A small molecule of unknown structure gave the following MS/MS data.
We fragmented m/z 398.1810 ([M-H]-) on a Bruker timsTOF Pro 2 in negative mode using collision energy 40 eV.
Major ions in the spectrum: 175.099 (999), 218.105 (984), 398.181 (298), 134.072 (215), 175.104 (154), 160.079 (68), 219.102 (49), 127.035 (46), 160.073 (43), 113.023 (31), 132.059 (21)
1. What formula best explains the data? C21H23F2N5O
2. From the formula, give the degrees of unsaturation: 12
3. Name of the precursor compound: 5-{2-[(2,5-difluorophenyl)methyl]pyrrolidine-1-carbonyl}-1',3',5'-trimethyl-1H,1'H-3,4'-bipyrazole
4. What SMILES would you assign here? Cc1nn(C)c(C)c1-c1cc(C(=O)N2CCCC2Cc2cc(F)ccc2F)[nH]n1
